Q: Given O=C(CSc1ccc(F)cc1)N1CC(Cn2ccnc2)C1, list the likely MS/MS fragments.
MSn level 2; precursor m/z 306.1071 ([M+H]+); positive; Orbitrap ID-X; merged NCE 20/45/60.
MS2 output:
# DOMINANT, > 30 %
70.065	107.060	306.107
# INTERMEDIATE, 5–30 %
44.979	69.044	82.052	109.076	141.017
